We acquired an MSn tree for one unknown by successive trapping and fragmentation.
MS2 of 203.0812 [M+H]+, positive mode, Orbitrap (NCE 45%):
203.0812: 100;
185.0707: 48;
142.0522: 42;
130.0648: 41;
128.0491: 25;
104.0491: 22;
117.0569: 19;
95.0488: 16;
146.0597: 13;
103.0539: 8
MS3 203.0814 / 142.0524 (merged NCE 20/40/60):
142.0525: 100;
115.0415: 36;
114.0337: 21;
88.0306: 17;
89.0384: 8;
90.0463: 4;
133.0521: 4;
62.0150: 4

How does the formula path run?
C11H11N2O2+, minus C2H5O2 gives C9H6N2+
Question: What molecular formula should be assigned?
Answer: C11H10N2O2
Question: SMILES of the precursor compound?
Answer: Cc1cn(-c2ccccc2)nc1C(=O)O
